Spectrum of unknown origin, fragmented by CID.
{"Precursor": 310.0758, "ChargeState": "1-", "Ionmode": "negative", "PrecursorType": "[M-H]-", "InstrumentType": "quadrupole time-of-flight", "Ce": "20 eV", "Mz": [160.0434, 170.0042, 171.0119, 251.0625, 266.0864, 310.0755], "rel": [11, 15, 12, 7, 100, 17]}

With [M-H]- as the ion type, we get M = 310.0758 + 1.0073 = 311.0831.
Formula: C14H17NO5S, +1.1 ppm, RDBE 7 (one of 55 candidates at 10 ppm).
Working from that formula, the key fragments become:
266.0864 C13H16NO3S-, loss of carbon dioxide (CO2)
251.0625 C12H13NO3S-, loss of C2H3O2
171.0119 C7H7O3S-, loss of C7H9NO2
170.0042 C7H6O3S-, loss of C7H10NO2
160.0434 C6H10NO2S-, loss of C8H6O3
Rough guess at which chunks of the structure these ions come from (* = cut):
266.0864 *c1ccc(S(=O)(=O)N(CC=C)C2CC2)c(OC)c1
251.0625 *Oc1cc(*)ccc1S(=O)(=O)N(CC=C)C1CC1
171.0119 *c1ccc(S(*)(=O)=O)c(OC)c1
170.0042 *c1ccc(S(*)(=O)=O)c(OC)c1
The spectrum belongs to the C14H17NO5S compound C=CCN(C1CC1)S(=O)(=O)c1ccc(C(=O)O)cc1OC.
